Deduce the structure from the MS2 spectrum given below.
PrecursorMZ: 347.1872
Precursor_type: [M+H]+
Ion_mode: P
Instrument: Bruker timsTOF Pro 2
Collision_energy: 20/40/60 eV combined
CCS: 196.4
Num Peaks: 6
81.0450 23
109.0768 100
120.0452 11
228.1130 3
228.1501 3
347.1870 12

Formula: C21H22N4O
Rdbe: 13
Smiles: N(Cc1nccn1CC)c1ccc(C(=O)N2CCc3ccccc32)cc1
